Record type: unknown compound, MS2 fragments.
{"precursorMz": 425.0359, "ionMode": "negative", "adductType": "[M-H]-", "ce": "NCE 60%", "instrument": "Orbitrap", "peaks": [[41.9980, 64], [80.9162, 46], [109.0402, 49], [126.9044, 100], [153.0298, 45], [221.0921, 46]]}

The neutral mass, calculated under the [M-H]- assumption, is 425.0359 + 1.0073 = 426.0432 Da.
The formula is C17H19IN2O3 (-2.0 ppm, RDBE 9).
What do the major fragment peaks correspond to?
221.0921 C11H13N2O3-, loss of C6H5I
153.0298 C6H5N2O3-, loss of C11H13I
126.9044 I-, loss of C17H18N2O3; iodide
109.0402 C5H5N2O-, loss of C12H13IO2
41.9980 CNO-, loss of C16H18INO2; cyanate
Observed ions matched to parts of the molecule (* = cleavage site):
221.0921 *C1NC(=O)NC(C)=C1C(=O)OC1CCCC1
153.0298 *OC(=O)C1=C(C)NC(=O)NC1*
109.0402 *C1=C(C)NC(=O)NC1*
Structure: CC1=C(C(=O)OC2CCCC2)C(c2cccc(I)c2)NC(=O)N1 (C17H19IN2O3).
